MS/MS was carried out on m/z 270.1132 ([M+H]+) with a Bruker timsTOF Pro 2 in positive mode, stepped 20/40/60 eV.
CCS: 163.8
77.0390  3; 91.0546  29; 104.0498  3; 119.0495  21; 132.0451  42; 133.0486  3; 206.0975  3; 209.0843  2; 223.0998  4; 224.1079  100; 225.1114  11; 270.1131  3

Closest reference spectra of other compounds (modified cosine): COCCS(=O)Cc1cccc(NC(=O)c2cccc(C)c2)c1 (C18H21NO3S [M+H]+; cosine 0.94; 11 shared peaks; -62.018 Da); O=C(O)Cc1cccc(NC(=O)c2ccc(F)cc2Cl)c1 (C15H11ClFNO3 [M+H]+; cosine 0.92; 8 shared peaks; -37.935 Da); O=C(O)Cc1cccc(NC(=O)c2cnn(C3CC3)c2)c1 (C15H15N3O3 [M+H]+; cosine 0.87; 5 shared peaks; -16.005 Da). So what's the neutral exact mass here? 269.1052. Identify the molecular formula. C16H15NO3. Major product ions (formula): 224.1079 C15H14NO+, 223.0998 C15H13NO+, 206.0975 C15H12N+, 132.0451 C8H6NO+, 119.0495 C8H7O+, 91.0546 C7H7+. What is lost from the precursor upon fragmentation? CH2O2 (formic acid (or H2O + CO)) to 224.1079. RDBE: 10. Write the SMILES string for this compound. Cc1cccc(C(=O)Nc2cccc(CC(=O)O)c2)c1.
